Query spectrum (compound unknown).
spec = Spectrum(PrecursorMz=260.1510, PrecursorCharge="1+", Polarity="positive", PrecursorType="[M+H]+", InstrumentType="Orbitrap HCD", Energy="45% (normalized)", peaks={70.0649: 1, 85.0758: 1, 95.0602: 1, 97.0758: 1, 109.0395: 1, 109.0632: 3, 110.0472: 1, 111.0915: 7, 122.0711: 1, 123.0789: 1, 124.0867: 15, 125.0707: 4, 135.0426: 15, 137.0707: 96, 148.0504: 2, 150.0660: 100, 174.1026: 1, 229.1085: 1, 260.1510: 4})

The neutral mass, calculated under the [M+H]+ assumption, is 260.1510 - 1.0073 = 259.1437 Da.
With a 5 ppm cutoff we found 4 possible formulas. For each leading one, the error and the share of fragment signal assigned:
C13H17N5O +1.6 ppm, 100%
C10H18FN5O2 -2.8 ppm, 53%
C13H25NS2 +3.4 ppm, 0%
C11H22N3O2P -4.8 ppm, 53%
Looks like C13H17N5O is the answer: fragments fit, +1.6 ppm, RDBE 8.
Fragment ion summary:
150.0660 C7H8N3O+, loss of C6H10N2
137.0707 C7H9N2O+, loss of C6H9N3
135.0426 C6H5N3O+, loss of C7H13N2
125.0707 C6H9N2O+, loss of C7H9N3
124.0867 C6H10N3+, loss of C7H8N2O
111.0915 C6H11N2+, loss of C7H7N3O
109.0632 C5H7N3+, loss of C8H11N2O
Substructures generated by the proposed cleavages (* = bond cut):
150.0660 *C(=O)Nc1ccc(NC)nc1
137.0707 *C(=O)c1c(C)nn(C)c1C
135.0426 *Nc1ccc(NC(*)=O)cn1
124.0867 *Nc1ccc(NC)nc1
Annotation: CNc1ccc(NC(=O)c2c(C)nn(C)c2C)cn1, C13H17N5O
